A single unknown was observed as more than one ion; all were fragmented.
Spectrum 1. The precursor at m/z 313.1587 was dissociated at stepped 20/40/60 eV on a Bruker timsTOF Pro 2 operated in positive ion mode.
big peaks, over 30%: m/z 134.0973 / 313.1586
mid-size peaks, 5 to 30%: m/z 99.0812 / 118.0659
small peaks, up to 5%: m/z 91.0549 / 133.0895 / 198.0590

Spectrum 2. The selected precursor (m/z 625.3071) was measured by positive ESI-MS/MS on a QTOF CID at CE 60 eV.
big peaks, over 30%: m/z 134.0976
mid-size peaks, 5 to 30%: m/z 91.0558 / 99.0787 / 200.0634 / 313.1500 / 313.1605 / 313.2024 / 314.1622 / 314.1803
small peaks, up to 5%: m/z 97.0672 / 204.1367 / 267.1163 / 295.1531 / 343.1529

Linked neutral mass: 312.1514 from 313.1587 as [M+H]+, 312.1499 from 625.3071 as [2M+H]+
FORMULA	C15H24N2O3S
FRAGMENTS	from the [2M+H]+ precursor, 267.1163 C13H19N2O2S+; 204.1367 C13H18NO+; 134.0976 C9H12N+; 99.0787 C6H11O+; 91.0558 C7H7+
SMILES	CC(NCc1ccc(S(=O)(=O)N(C)C)cc1)C1CCCO1
NAME	N,N-dimethyl-4-({[1-(oxolan-2-yl)ethyl]amino}methyl)benzene-1-sulfonamide
